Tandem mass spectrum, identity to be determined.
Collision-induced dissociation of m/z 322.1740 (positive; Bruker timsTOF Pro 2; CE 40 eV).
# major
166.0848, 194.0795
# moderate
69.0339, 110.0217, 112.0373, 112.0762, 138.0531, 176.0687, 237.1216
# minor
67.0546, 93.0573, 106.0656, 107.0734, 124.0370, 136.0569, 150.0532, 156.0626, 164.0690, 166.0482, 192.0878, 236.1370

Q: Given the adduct [M+H]+, what is the neutral mass? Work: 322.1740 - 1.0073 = 321.1667 Da.
Even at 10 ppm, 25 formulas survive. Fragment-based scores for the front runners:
C14H22F3N3O2 +1.0 ppm, 100%
C12H19N9O2 +1.7 ppm, 100%
C16H23N3O4 -6.6 ppm, 99%
C10H18F3N9 +9.3 ppm, 99%
Coverage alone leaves C14H22F3N3O2 and C12H19N9O2 tied. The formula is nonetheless C14H22F3N3O2 (+1.0 ppm, RDBE 4).
My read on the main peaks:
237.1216 C10H16F3N2O+, loss of C4H7NO
194.0795 C8H11F3NO+, loss of C6H12N2O
176.0687 C8H9F3N+, loss of C6H14N2O2
166.0848 C7H11F3N+, loss of C7H12N2O2
138.0531 C5H7F3N+, loss of C9H16N2O2
112.0762 C6H10NO+, loss of C8H13F3N2O
112.0373 C3H5F3N+, loss of C11H18N2O2
110.0217 C3H3F3N+, loss of C11H20N2O2
69.0339 C4H5O+, loss of C10H18F3N3O
Cleavage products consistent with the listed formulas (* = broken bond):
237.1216 *CCNC(=O)C1CCN(CC(F)(F)F)CC1
194.0795 *C(=O)C1CCN(CC(F)(F)F)CC1
166.0848 *C1CCN(CC(F)(F)F)CC1
112.0762 *CCNC(=O)C1CC1
Pretty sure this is O=C(NCCNC(=O)C1CCN(CC(F)(F)F)CC1)C1CC1 - formula checks out as C14H22F3N3O2.
A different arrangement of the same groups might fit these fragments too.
